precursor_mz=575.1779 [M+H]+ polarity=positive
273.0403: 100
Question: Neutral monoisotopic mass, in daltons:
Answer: 574.1707
Question: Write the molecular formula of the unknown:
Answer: C27H26ClF3N6O3
Question: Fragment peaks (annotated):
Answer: 273.0403 C12H9ClF3N2+
Question: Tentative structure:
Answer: CCOC(=O)C(N)Cc1ccc(-c2cc(OC(c3ccc(Cl)cc3-n3ccc(C)n3)C(F)(F)F)nc(N)n2)cc1
Question: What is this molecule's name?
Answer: Telotristat ethyl
Question: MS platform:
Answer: Orbitrap ID-X
Question: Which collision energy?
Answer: 20% (normalized)
